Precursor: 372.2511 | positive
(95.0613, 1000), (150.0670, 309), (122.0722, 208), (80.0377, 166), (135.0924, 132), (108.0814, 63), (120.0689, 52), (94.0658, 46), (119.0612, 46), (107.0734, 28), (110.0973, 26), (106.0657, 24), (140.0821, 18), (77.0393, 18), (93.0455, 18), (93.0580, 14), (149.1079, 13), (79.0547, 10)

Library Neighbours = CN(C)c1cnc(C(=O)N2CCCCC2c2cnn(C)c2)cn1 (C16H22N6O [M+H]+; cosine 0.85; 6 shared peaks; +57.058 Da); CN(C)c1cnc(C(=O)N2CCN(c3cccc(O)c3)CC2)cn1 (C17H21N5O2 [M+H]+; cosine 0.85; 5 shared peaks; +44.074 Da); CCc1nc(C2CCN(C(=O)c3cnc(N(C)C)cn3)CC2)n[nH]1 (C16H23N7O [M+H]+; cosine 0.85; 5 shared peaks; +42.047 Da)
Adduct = [M+H]+
Formula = C19H29N7O
Fragments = 150.0670 C7H8N3O+, 135.0924 C8H11N2+, 122.0722 C6H8N3+, 120.0689 C7H8N2+, 108.0814 C7H10N+, 95.0613 C5H7N2+, 94.0658 C6H8N+, 80.0377 C4H4N2+
Groups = amide; tertiary amine; piperidine; pyrazole
Smiles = CN(CC1CCCN(C)C1c1cnn(C)c1)C(=O)c1cnc(N(C)C)cn1
Instrument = Bruker timsTOF Pro 2
Collision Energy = 60 eV
Ccs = 197.3
